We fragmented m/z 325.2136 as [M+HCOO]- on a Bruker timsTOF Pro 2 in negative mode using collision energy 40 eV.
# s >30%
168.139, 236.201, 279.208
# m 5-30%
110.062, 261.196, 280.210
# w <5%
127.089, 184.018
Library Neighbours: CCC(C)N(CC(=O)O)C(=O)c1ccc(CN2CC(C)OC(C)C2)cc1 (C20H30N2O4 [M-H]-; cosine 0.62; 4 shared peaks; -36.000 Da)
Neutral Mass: 280.2151
Formula: C16H28N2O2
Fragments: 279.208 C16H27N2O2-; 261.196 C16H25N2O-; 236.201 C15H26NO-; 168.139 C10H18NO-; 110.062 C6H8NO-
Neutral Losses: CH2O2 (formic acid from the adduct) to 279.208
Rdbe: 4
Groups: amide
Smiles: CC1CC(C(=O)NCC2(CC(N)=O)CC2)CC(C)(C)C1
